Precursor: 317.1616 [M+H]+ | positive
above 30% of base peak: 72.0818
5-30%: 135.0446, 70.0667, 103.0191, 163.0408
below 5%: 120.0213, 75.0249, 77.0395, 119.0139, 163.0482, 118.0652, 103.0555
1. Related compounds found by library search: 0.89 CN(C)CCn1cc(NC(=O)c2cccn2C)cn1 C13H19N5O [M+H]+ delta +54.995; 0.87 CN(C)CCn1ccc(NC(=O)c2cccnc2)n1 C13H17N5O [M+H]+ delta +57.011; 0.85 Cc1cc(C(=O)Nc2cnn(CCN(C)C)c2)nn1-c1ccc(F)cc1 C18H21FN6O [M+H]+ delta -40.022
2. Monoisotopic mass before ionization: 316.1535
3. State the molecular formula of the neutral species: C16H20N4O3
4. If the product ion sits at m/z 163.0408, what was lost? C7H14N4
5. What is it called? methyl 4-({1-[2-(dimethylamino)ethyl]-1H-pyrazol-4-yl}carbamoyl)benzoate
6. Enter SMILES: COC(=O)c1ccc(C(=O)Nc2cnn(CCN(C)C)c2)cc1
7. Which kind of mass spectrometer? Bruker timsTOF Pro 2
8. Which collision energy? 60 eV
9. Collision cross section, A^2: 188.8
